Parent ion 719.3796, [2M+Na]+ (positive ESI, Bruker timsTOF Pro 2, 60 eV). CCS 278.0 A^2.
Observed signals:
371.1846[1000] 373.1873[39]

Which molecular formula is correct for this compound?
C21H24N4O
What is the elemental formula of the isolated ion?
C42H48N8NaO2+
